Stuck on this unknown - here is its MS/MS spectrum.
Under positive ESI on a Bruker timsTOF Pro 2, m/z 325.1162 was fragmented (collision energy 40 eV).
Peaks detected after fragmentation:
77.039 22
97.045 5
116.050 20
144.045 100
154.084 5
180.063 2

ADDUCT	[M+H]+
NEUTRAL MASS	324.1086
PRECURSOR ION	C16H16F3N2O2+
FRAGMENTS	154.084 C6H11F3N+, 144.045 C9H6NO+, 116.050 C8H6N+, 97.045 C6H6F+, 77.039 C6H5+
DIAGNOSTIC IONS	77.039 = phenyl
FORMULA	C16H15F3N2O2
RDBE	9
GROUPS	amide; benzene ring; piperidine; trifluoromethyl
SMILES	O=C(c1cc(-c2ccccc2)no1)N1CCCC(C(F)(F)F)C1
